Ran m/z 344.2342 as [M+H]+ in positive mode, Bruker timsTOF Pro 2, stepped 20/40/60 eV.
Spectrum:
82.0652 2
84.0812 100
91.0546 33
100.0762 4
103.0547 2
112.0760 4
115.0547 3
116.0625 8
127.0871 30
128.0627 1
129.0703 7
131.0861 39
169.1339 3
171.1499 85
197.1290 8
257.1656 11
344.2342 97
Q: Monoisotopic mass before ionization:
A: 343.2260
Q: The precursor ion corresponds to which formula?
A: C20H30N3O2+
Q: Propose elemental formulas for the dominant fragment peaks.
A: 257.1656 C16H21N2O+, 197.1290 C10H17N2O2+, 171.1499 C9H19N2O+, 131.0861 C10H11+, 127.0871 C6H11N2O+, 116.0625 C9H8+, 91.0546 C7H7+, 84.0812 C5H10N+
Q: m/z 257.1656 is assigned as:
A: C16H21N2O+
Q: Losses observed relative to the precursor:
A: C4H9NO (morpholine) to 257.1656
Q: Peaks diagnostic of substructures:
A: 100.0762 = methylene-morpholinium, 91.0546 = benzyl/tropylium
Q: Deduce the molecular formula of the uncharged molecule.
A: C20H29N3O2
Q: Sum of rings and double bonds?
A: 8
Q: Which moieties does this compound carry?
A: tertiary amine; urea; benzene ring; morpholine; pyrrolidine
Q: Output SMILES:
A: O=C(NCC1CC1c1ccccc1)N1CCCC1CN1CCOCC1
